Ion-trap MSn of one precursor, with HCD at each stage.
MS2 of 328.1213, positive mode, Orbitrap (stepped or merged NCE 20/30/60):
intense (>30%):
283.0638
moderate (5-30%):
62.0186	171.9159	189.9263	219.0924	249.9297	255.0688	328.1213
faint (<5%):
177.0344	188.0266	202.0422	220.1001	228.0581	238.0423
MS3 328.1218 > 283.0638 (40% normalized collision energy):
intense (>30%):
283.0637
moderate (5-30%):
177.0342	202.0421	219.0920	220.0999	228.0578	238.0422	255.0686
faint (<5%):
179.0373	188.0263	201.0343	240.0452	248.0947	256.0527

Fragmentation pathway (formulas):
C18H19ClN3O+ -(C2H7N)-> C16H12ClN2O+
1. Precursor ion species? [M+H]+
2. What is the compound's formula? C18H18ClN3O
3. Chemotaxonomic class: Aminoquinolines and derivatives
4. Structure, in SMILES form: c12ccc(Cl)cc1nccc2Nc1ccc(O)c(CNCC)c1
5. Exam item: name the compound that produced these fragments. desethylamodiaquine
